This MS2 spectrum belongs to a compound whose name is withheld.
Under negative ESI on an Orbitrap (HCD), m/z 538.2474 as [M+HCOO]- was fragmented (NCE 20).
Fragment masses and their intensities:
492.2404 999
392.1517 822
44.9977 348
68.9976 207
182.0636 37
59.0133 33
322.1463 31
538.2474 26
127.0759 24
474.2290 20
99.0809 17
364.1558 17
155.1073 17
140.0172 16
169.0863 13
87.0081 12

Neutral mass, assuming [M+HCOO]-: 538.2474 - 44.9982 = 493.2492 Da.
Formula: C26H39NO6S, -1.2 ppm, RDBE 8 (one of 88 candidates at 5 ppm).
Working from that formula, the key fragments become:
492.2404 C26H38NO6S-, loss of formic acid from the adduct (CH2O2)
59.0133 C2H3O2-, loss of C25H37NO6S; acetate or sugar cross-ring ion
Based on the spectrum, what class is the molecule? Epothilones and analogues
Which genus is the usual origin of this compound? Sorangium
Output: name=Epothilone A; formula=C26H39NO6S; smiles=C(=C(C)C1CC2OC2CCCC(C)C(O)C(C)C(=O)C(C)(C)C(O)CC(=O)O1)c1csc(C)n1
